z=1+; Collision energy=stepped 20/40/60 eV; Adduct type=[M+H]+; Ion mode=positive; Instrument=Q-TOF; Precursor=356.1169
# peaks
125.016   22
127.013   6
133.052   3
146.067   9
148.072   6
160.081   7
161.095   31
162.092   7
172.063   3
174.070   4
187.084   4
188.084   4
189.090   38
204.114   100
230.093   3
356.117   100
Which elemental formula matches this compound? C19H18ClN3O2. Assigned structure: COc1cccc(-c2cc(NC(=O)Cc3ccc(Cl)cc3)n(C)n2)c1.
